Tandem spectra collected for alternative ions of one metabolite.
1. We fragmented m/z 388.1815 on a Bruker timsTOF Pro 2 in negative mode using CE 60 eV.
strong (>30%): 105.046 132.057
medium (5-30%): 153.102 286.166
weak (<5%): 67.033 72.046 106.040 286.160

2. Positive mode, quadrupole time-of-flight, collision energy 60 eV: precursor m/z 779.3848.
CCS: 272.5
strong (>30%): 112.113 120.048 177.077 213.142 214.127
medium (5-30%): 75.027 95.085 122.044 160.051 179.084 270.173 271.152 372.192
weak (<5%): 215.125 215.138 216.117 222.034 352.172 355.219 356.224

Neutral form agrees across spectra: 389.1888 from 388.1815 as [M-H]-, 389.1888 from 779.3848 as [2M+H]+.
Q: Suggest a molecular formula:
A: C19H27N5O2S
Q: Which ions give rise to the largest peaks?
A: from the [M-H]- precursor, 286.166 C15H20N5O-, 153.102 C8H13N2O-, 132.057 C7H6N3-, 72.046 C3H6NO-
Q: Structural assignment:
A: CSC(C)C(=O)NC1(CNC(=O)c2cnc3c(c2)ncn3C)CCCCC1
